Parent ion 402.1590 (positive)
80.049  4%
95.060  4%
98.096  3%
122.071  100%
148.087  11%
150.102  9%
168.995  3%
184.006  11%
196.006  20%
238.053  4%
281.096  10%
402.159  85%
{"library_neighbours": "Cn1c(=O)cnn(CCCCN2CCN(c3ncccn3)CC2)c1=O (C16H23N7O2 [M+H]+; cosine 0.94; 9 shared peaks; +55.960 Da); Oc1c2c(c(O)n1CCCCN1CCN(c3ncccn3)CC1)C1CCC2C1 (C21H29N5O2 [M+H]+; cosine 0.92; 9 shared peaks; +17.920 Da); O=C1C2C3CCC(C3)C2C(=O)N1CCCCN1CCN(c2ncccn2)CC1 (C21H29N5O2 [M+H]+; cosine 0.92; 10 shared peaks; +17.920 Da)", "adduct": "[M+H]+", "formula": "C19H23N5O3S", "fragments": "281.096 C13H17N2O3S+, 238.053 C11H12NO3S+, 196.006 C8H6NO3S+, 184.006 C7H6NO3S+, 150.102 C8H12N3+, 148.087 C8H10N3+, 122.071 C6H8N3+, 95.060 C5H7N2+", "name": "Ipsapirone", "smiles": "O=S1(=O)c2ccccc2C(=O)N1CCCCN1CCN(c2ncccn2)CC1", "instrument": "Orbitrap ID-X", "collision_energy": "NCE 20/45/60 merged"}
